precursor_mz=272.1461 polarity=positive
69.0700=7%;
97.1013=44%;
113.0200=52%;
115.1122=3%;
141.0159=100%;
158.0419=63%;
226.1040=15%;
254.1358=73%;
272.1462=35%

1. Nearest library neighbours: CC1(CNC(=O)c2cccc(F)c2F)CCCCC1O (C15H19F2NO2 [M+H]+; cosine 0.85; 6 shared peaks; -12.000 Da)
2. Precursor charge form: [M+H]+
3. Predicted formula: C14H19F2NO2
4. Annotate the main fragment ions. 254.1358 C14H18F2NO+, 158.0419 C7H6F2NO+, 141.0159 C7H3F2O+
5. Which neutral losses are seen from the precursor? H2O (water) to 254.1358
6. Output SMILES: CC(C)(C)C(CCO)NC(=O)c1ccc(F)c(F)c1
7. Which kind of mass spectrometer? Bruker timsTOF Pro 2
8. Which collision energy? 20/40/60 eV combined
9. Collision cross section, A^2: 160.4
